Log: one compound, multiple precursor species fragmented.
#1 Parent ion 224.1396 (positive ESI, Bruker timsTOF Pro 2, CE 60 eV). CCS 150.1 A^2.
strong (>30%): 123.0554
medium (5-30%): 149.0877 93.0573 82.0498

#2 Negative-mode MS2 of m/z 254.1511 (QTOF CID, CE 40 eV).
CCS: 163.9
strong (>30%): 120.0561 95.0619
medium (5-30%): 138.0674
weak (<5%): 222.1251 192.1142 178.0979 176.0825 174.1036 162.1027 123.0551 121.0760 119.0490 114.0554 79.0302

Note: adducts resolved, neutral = 255.1585 from 224.1396 as [M+H-CH3OH]+, 255.1584 from 254.1511 as [M-H]-.
Formula: C12H21N3O3
Fragments: from the [M-H]- precursor, 162.1027 C9H12N3-; 138.0674 C6H8N3O-; 120.0561 C6H6N3-; 95.0619 C5H7N2-; 79.0302 C4H3N2-
Smiles: COCC(C)(CCO)NC(=O)c1n[nH]c(C)c1C
